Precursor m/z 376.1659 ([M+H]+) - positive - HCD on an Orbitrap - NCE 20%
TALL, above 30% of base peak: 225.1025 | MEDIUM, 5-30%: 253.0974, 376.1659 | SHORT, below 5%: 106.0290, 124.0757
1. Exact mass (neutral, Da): 375.1583
2. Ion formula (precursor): C22H22N3O3+
3. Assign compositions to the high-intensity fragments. 253.0974 C15H13N2O2+, 225.1025 C14H13N2O+, 106.0290 C6H4NO+
4. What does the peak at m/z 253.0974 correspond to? C15H13N2O2+
5. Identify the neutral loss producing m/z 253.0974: C7H9NO
6. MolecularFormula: C22H21N3O3
7. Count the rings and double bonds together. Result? 14
8. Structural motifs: amide; methoxy; benzene ring; pyridine
9. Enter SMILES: COc1ccc(NC(=O)C(Cc2ccccc2)NC(=O)c2cccnc2)cc1
